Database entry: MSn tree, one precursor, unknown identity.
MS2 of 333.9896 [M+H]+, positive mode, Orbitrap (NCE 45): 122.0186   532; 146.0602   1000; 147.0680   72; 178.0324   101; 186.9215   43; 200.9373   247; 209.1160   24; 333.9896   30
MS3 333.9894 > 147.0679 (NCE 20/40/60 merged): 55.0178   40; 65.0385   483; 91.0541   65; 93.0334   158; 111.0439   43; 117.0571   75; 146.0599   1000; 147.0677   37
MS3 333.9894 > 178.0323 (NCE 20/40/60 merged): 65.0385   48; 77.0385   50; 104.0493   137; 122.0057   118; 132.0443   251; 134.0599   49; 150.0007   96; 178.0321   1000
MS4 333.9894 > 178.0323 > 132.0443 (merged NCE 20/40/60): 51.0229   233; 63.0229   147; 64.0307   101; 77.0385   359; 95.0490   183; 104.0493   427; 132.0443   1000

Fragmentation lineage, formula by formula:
C15H13BrNOS+ -(C6H4BrS)-> C9H9NO+
C15H13BrNOS+ -(C6H5Br)-> C9H8NOS+ -(CH2S)-> C8H6NO+
- Formula: C15H12BrNOS
- Connectivity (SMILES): Brc1ccc(SCCc2nc3ccccc3o2)cc1
- Proposed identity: 2-{2-[(4-bromophenyl)sulfanyl]ethyl}-1,3-benzoxazole
